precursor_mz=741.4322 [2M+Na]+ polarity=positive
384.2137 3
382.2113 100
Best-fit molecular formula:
C20H29N3O3
Annotated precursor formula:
C40H58N6NaO6+
Which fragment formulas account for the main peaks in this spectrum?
382.2113 C20H29N3NaO3+
MS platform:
Bruker timsTOF Pro 2
Which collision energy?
60 eV
CCS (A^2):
282.8
